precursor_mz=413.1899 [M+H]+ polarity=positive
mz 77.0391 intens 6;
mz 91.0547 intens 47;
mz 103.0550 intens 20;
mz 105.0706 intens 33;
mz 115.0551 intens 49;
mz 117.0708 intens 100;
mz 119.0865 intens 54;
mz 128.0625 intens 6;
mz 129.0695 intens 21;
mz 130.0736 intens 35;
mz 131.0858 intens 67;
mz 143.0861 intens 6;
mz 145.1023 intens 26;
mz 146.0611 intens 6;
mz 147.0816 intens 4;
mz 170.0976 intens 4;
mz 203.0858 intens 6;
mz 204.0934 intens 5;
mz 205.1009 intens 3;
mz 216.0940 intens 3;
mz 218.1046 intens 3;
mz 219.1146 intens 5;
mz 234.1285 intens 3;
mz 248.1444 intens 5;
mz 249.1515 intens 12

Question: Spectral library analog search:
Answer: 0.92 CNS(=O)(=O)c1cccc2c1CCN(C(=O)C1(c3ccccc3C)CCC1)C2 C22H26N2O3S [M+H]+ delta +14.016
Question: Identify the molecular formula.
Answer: C23H28N2O3S
Question: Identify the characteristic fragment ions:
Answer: 91.0547 = benzyl/tropylium
Question: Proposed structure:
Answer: c1cc(C)cc(C2(C(=O)N3CCc4c(cccc4S(=O)(=O)N(C)C)C3)CCC2)c1
Question: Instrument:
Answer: Bruker timsTOF Pro 2
Question: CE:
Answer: 60 eV
Question: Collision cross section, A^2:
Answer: 197.2
